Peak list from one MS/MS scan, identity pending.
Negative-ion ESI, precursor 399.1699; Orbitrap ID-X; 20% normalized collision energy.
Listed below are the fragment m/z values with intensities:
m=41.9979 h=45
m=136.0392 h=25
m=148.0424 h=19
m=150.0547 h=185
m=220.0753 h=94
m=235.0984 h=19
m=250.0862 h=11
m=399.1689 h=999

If [M-H]- is correct, the neutral compound is 399.1699 + 1.0073 = 400.1772 Da.
5 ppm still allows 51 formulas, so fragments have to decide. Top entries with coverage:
C18H21FN8O2 +0.1 ppm, 95%
C11H29N8O4PS +0.4 ppm, 97%
C25H24N2O3 -3.8 ppm, 95%
Coverage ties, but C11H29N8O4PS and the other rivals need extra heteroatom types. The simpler C25H24N2O3 is right (-3.8 ppm; RDBE 15).
Main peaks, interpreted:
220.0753 C15H10NO-, loss of C10H13NO2
150.0547 C8H8NO2-, loss of C17H15NO
41.9979 CNO-, loss of C24H23NO2; cyanate
The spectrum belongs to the C25H24N2O3 compound N(CC(c1ccc(OC)cc1)c1c[nH]c2ccccc12)C(=O)c1ccccc1OC.
